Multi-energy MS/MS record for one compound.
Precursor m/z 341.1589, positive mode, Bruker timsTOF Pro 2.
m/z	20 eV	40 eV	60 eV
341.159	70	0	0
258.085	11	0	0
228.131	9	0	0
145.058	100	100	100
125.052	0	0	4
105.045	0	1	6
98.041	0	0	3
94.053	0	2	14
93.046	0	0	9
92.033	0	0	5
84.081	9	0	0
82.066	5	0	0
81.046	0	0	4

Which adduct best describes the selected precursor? [M+H]+
For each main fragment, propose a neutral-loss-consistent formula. 145.058 C6H7F2N2+
What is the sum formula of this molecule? C16H19F3N4O
Structure, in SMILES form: Fc1cccnc1OC1CCN(Cc2cnn(CC(F)F)c2)CC1
